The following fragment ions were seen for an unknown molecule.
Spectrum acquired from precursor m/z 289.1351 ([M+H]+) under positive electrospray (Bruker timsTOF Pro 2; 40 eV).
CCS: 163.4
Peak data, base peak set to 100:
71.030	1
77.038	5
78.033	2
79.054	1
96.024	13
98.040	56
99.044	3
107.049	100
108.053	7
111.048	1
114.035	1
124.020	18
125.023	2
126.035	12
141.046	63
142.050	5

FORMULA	C16H17FN2O2
SMILES	CC(CCc1ccc(O)cc1)NC(=O)c1cncc(F)c1
